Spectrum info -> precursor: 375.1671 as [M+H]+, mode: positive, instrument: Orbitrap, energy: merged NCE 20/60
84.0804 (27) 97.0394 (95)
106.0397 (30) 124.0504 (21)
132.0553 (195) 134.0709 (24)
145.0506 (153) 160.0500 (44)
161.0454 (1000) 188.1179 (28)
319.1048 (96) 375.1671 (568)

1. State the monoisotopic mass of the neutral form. 374.1604
2. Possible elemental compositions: C19H18N8O (-1.4 ppm), C14H29F2N2O3PS (-1.7 ppm), C15H29ClF2N2O2S (-2.2 ppm), C18H30O4S2 (+3.4 ppm); 42 CHNOPSFCl formulas within 5 ppm
3. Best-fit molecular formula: C19H18N8O
4. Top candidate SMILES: c1nccn2c(-c3noc(-c4cc(C)nc5c4cnn5C(C)CC)n3)cnc12
